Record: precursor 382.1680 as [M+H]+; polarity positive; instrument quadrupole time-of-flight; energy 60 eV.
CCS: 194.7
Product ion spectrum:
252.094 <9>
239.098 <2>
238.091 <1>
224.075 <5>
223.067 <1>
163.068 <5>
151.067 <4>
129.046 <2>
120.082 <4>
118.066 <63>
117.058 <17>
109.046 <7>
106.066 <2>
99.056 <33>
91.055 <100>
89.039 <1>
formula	C20H20FN5O2
groups	aniline nitrogen, urea, benzene ring, aryl fluoride
smiles	Cc1cc(-c2noc(CNc3ccccc3CN3CCNC3=O)n2)ccc1F
name	1-{[2-({[3-(4-fluoro-3-methylphenyl)-1,2,4-oxadiazol-5-yl]methyl}amino)phenyl]methyl}imidazolidin-2-one
